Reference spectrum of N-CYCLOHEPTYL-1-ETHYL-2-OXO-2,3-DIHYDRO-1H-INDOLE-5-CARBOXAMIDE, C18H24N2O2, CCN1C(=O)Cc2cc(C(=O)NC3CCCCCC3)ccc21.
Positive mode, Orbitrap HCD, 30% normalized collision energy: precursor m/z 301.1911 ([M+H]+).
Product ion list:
(55.0541) 7;
(97.1009) 6;
(162.0911) 17;
(188.0705) 47;
(205.0970) 100;
(301.1911) 49
